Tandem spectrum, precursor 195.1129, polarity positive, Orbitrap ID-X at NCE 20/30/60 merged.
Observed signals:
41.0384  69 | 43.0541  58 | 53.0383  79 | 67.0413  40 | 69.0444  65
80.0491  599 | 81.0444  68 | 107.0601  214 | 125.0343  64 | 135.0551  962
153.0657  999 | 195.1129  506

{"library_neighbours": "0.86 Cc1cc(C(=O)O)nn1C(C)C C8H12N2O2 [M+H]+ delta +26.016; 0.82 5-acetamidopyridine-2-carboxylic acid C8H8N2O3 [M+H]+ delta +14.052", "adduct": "[M+H]+", "candidate_formulas": "C10H14N2O2 (+0.5 ppm), C5H15ClN6 (+4.9 ppm)", "formula": "C10H14N2O2", "neutral_losses": "C3H6 (propene) to 153.0657", "smiles": "CC(C)n1ncc(C(=O)O)c1C1CC1"}
